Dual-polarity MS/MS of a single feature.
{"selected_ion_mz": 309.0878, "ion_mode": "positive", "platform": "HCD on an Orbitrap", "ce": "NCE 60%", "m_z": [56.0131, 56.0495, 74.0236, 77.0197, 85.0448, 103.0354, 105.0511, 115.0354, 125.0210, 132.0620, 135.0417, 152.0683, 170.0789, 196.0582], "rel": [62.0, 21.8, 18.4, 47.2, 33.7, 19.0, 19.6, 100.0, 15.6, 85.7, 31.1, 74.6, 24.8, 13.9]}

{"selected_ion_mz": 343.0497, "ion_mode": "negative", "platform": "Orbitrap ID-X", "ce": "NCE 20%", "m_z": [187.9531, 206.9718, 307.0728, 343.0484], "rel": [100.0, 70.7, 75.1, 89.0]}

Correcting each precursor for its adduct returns 308.0805 from 309.0878 as [M+H]+; 308.0803 from 343.0497 as [M+Cl]-.
{"formula": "C12H15F3N2O2S", "fragments": "from the [M+Cl]- precursor, 307.0728 C12H14F3N2O2S-", "smiles": "Cc1cscc1NC(=O)N1CCC(O)(C(F)(F)F)CC1"}
